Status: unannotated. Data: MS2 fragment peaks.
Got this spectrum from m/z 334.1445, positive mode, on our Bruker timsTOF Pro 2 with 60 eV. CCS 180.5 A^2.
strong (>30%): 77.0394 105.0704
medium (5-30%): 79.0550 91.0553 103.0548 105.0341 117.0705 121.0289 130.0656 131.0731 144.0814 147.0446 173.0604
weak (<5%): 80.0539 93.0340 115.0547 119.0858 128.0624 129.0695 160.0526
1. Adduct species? [M+H]+
2. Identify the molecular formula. C21H19NO3
3. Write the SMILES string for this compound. Cc1ccc(CN(C(=O)c2cc(=O)c3ccccc3o2)C2CC2)cc1
